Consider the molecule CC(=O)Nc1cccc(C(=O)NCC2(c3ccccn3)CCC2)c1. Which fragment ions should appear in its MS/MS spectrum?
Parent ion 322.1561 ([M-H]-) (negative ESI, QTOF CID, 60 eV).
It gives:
5-30% | 134.062
above 30% of base peak | 92.051	104.050	117.045	131.061	133.052	145.042	147.057
